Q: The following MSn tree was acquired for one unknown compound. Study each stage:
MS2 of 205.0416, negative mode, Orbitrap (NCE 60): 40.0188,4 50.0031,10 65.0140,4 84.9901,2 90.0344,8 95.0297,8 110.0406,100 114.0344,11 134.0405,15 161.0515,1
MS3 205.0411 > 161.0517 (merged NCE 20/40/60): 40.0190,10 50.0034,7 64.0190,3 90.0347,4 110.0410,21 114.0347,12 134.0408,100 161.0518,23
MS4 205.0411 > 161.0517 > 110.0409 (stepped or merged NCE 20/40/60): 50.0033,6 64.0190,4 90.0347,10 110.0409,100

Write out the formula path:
C10H6FN2O2- -(CO2)-> C9H6FN2- -(C3HN)-> C6H5FN-
1. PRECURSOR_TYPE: [M-H]-
2. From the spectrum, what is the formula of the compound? C10H7FN2O2
3. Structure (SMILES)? O=C(O)c1cnn(-c2ccc(F)cc2)c1
4. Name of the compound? 1-(4-fluorophenyl)-1H-pyrazole-4-carboxylic acid
